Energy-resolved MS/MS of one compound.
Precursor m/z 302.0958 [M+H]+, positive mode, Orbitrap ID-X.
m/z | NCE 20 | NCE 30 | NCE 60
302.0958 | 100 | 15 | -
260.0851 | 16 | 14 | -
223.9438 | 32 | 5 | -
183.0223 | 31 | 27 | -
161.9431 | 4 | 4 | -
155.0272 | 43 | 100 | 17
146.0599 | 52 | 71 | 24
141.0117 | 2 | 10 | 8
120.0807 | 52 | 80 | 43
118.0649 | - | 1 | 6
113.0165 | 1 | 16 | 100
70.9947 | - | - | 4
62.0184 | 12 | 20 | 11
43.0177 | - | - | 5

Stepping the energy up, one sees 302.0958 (C15H16N3O2S+) lose its lead to 113.0165 (C4H5N2S+).
FORMULA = C15H15N3O2S
SMILES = CC(=O)Nc1nc(CC(=O)N2CCc3ccccc32)cs1
